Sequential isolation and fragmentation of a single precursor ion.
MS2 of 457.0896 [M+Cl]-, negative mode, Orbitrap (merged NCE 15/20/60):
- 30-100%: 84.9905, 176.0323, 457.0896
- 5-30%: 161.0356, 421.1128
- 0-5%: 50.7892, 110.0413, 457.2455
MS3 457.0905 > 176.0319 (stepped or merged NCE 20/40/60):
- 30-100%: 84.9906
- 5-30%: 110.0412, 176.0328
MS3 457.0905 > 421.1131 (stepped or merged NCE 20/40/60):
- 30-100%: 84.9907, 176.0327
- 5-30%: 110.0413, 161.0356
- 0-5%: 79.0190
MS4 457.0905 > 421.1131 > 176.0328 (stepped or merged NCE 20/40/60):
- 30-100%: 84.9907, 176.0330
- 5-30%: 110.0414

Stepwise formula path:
C19H17ClF3N4O4- -(ClH)-> C19H16F3N4O4- -(C12H11N3O3)-> C7H5F3NO-
{"formula": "C19H17F3N4O4", "smiles": "c1cc(=O)n(CCCNC(=O)Nc2ccc(OC(F)(F)F)cc2)nc1-c1ccco1"}
